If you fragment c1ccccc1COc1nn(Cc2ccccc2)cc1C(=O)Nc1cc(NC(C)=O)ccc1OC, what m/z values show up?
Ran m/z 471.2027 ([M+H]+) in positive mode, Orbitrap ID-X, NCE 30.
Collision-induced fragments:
strong (>30%): 91.054 123.019 201.066
medium (5-30%): 181.101 265.134 291.113 309.124
weak (<5%): 180.090 213.066 219.076 271.144 297.122
